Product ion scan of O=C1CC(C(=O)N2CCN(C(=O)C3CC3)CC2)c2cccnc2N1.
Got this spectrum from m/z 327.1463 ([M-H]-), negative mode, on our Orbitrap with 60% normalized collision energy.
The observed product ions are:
84.045 100 C4H6NO-
145.041 62 C8H5N2O-
129.046 31 C8H5N2-
147.057 26 C8H7N2O-
41.998 26 CNO-
173.072 23 C10H9N2O-
117.046 21 C7H5N2-
158.049 20 C9H6N2O-
98.061 12 C5H8NO-
119.062 11 C7H7N2-
163.052 8 C8H7N2O2-
153.104 8 C8H13N2O-
171.057 8 C10H7N2O-
124.077 4 C7H10NO-
